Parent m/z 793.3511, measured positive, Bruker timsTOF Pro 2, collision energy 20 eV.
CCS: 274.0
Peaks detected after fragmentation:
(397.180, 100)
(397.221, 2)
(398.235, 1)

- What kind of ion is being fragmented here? [2M+H]+
- From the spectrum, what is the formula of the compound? C20H21FN6O2
- Total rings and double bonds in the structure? 13
